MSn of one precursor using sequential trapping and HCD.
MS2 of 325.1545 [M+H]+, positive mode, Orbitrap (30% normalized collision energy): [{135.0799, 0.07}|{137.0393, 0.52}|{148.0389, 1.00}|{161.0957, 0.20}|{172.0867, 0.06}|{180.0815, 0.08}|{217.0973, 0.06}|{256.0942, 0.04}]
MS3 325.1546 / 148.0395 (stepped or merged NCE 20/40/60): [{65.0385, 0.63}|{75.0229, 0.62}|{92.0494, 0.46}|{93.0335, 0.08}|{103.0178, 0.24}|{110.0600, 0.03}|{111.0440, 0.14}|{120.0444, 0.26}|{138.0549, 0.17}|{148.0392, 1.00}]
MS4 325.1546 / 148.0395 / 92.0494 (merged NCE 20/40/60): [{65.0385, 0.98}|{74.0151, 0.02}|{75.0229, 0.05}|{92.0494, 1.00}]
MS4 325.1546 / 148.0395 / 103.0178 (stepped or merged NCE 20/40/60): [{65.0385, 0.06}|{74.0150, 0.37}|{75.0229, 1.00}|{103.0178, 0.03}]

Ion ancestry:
C19H21N2O3+, minus C11H15NO gives C8H6NO2+, minus C2O2 gives C6H6N+
C19H21N2O3+, minus C11H15NO gives C8H6NO2+, minus CH3NO gives C7H3O+
Give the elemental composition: C19H20N2O3
Resolved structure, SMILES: c1ccc(C(N)=O)cc1C(=O)N1CCCC1c1ccccc1OC
